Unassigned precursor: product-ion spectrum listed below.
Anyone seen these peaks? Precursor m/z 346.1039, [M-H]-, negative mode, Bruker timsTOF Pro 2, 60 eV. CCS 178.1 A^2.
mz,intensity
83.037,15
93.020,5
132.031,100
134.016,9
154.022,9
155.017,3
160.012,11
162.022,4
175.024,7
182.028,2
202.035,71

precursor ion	C15H11F3N7-
formula	C15H12F3N7
groups	benzene ring; imidazole; pyrimidine; trifluoromethyl
smiles	CC(Nc1cc(C(F)(F)F)nc2ncnn12)c1nc2ccccc2[nH]1
